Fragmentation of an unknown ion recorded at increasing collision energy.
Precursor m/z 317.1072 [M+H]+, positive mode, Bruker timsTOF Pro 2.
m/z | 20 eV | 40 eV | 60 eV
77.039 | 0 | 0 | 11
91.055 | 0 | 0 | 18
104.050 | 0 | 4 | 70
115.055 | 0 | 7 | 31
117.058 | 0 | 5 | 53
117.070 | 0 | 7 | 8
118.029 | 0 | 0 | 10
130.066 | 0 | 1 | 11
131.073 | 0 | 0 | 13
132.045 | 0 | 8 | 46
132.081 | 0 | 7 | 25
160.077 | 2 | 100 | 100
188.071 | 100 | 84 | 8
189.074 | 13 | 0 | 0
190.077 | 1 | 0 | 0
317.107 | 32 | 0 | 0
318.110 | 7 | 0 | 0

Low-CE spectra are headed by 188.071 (C11H10NO2+); high-CE spectra are headed by 160.077 (C10H10NO+).
FRAGMENTS: 188.071 C11H10NO2+, 160.077 C10H10NO+, 132.081 C9H10N+, 132.045 C8H6NO+, 131.073 C9H9N+, 130.066 C9H8N+, 118.029 C7H4NO+, 117.058 C8H7N+
FORMULA: C15H16N4O2S
SMILES: CCc1nnc(NC(=O)c2cccc(N3CCCC3=O)c2)s1
